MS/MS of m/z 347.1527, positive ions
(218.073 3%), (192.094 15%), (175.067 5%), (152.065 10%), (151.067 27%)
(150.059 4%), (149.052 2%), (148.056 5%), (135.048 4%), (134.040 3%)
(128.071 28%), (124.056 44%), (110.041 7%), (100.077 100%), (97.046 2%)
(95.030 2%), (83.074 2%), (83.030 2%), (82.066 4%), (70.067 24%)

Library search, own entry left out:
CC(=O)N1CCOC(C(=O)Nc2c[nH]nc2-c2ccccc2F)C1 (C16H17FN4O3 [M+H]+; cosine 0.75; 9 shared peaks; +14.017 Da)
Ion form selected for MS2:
[M+H]+
Suggest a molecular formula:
C17H19FN4O3
Compound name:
1-({[1-(4-fluorophenyl)-3-methyl-1H-pyrazol-5-yl]carbamoyl}methyl)pyrrolidine-2-carboxylic acid
Report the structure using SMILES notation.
N(C(=O)CN1CCCC1C(=O)O)c1cc(C)nn1-c1ccc(F)cc1
Instrument:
Bruker timsTOF Pro 2
Which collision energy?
60 eV
CCS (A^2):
176.4
